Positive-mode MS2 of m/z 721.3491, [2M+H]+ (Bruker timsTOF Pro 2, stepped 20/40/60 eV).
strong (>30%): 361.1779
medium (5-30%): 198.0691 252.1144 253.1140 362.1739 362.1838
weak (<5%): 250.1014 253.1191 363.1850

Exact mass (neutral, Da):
360.1699
Which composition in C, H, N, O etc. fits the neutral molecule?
C20H20N6O
Give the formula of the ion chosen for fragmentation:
C40H41N12O2+
Translate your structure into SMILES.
CN(c1cccnn1)C1CCN(c2ncnc3c2oc2ccccc23)CC1
